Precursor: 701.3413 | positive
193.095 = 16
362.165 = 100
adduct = [2M+Na]+
formula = C17H23F2N3O2
fragments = 193.095 C8H14N2NaO2+
rdbe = 7
smiles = CC(C)(C)C(=O)NCCNC(=O)N1CCc2c(F)ccc(F)c2C1
instrument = Bruker timsTOF Pro 2
collision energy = 60 eV
ccs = 255.6
